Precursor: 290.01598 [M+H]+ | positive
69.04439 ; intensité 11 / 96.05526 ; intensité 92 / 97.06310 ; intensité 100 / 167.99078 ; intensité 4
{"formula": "C10H9ClFN3O2S", "smiles": "O=S(=O)(Nc1ccn(C)n1)c1cccc(Cl)c1F", "instrument": "Orbitrap ID-X", "collision_energy": "NCE 45%"}
